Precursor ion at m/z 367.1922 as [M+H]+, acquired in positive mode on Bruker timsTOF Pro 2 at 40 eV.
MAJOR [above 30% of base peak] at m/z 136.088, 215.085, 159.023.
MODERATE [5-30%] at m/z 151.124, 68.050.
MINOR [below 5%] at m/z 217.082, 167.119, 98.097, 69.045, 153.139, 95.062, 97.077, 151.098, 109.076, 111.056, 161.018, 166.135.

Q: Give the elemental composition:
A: C16H26N6O2S
Q: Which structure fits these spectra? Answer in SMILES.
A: Cc1nc2n(n1)CCCC2NS(=O)(=O)c1c(C)nn(CC(C)C)c1C
